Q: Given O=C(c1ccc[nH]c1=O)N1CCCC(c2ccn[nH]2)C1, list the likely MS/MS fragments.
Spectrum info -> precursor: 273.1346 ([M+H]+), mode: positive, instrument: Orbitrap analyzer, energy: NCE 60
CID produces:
large [30-100%] | 112.0391	140.0342	152.1183 [C8H14N3+]
medium [5-30%] | 70.0648 [C4H8N+]	81.0445 [C4H5N2+]	83.0601 [C4H7N2+]	122.0236 [C6H4NO2+]	123.0916 [C7H11N2+]	135.0917 [C8H11N2+]
small [0-5%] | 84.0441 [C4H6NO+]	150.1028 [C8H12N3+]
